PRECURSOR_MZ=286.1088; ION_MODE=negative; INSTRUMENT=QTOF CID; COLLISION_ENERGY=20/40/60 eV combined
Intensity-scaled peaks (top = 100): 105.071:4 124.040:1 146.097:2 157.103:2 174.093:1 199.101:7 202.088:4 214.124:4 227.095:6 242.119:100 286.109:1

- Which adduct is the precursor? [M-H]-
- What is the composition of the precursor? C16H16NO4-
- What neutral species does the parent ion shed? CO2 (carbon dioxide) to 242.119
- Provide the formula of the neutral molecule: C16H17NO4
- Give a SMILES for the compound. Cc1ccc(C)c(CN(C)C(=O)c2cc(C(=O)O)co2)c1
